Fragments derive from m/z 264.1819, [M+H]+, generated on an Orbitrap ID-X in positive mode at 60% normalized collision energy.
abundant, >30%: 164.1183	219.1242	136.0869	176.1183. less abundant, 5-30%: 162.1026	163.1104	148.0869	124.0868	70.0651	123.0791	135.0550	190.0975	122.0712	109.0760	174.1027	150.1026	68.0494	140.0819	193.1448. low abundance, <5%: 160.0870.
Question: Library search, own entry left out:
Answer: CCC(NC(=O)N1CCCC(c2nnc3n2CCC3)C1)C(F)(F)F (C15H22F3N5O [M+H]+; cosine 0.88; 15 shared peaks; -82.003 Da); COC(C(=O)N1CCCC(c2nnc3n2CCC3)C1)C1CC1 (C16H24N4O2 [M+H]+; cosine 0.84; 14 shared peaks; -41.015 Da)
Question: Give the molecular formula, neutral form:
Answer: C13H21N5O
Question: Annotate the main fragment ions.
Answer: 219.1242 C11H15N4O+, 176.1183 C10H14N3+, 164.1183 C9H14N3+, 163.1104 C9H13N3+, 162.1026 C9H12N3+, 148.0869 C8H10N3+, 136.0869 C7H10N3+, 124.0868 C6H10N3+
Question: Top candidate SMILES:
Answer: n1nc(C2CCCN(C(=O)NCC)C2)n2c1CCC2
